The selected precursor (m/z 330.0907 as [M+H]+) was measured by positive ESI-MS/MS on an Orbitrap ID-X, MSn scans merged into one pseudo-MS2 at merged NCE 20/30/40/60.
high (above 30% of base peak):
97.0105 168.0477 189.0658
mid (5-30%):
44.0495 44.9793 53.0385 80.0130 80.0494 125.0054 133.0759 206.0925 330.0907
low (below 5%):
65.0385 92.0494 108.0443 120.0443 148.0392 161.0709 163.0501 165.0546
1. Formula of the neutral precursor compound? C16H15N3O3S
2. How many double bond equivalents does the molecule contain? 11
3. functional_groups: amide; furan; thiophene
4. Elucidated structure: O=C(Cc1cccs1)NCCn1nc(-c2ccco2)ccc1=O
